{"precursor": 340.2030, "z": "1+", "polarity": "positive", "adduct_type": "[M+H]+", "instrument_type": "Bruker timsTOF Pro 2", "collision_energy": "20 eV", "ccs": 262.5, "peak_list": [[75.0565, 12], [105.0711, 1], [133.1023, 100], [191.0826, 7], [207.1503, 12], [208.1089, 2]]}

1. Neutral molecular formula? C20H25N3O2
2. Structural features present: amide; urea; benzene ring
3. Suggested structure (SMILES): Cc1ccc(C)c(C(C)NC(=O)CNC(=O)NCc2ccccc2)c1
